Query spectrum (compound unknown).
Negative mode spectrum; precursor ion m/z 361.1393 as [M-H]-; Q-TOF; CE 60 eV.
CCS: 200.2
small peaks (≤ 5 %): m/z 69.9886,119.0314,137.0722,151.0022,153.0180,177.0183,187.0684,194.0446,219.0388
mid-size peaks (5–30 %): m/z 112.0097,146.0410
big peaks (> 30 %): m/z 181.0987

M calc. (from [M-H]-): 361.1393 + 1.0073 = 362.1466 Da
Mass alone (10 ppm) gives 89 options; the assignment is C19H23FN2O2S, error +0.4 ppm, RDBE 9.
Peak-by-peak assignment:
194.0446 C10H9FNS-, loss of C9H13NO2
112.0097 C4H4N2S-, loss of C15H18FO2
Substructure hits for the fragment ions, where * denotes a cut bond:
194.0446 *c1nc(*)c(Cc2ccc(F)cc2)s1
112.0097 *Nc1nc(C)c(*)s1
So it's Cc1nc(NC(=O)C2CC(C)OC(C)C2)sc1Cc1ccc(F)cc1, which fits C19H23FN2O2S.
Isomeric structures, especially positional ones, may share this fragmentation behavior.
